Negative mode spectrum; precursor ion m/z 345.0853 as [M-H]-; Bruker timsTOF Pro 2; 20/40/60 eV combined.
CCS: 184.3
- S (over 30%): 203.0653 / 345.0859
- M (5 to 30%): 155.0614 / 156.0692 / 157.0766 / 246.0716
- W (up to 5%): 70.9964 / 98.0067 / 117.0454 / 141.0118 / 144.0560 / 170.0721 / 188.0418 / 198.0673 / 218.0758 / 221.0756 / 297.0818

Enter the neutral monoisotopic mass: 346.0922. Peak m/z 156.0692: C10H8N2-. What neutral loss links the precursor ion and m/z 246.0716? C4H5NS. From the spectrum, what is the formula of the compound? C16H18N4OS2. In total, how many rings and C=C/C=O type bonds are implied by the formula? 10. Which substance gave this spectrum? N-[1-(1H-1,3-benzodiazol-2-yl)-3-(methylsulfanyl)propyl]-4-methyl-1,3-thiazole-5-carboxamide. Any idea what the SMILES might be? CSCCC(NC(=O)c1scnc1C)c1nc2ccccc2[nH]1.
